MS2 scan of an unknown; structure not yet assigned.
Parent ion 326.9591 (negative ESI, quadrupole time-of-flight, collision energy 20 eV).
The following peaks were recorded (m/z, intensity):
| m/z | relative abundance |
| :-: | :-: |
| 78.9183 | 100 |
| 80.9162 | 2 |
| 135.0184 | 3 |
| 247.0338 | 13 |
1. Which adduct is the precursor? [M-H]-
2. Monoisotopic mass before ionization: 327.9659
3. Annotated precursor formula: C12H6BrF2N2O2-
4. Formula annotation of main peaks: 247.0338 C12H5F2N2O2-; 78.9183 Br-
5. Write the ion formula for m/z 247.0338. C12H5F2N2O2-
6. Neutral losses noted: BrH (hydrogen bromide) to 247.0338
7. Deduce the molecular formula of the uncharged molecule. C12H7BrF2N2O2
8. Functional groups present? amide, benzene ring, pyridine, aryl fluoride, aryl bromide
9. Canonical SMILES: N(C(=O)c1cc(F)c(F)cc1Br)c1ncccc1O
10. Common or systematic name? 2-bromo-4,5-difluoro-N-(3-hydroxypyridin-2-yl)benzamide
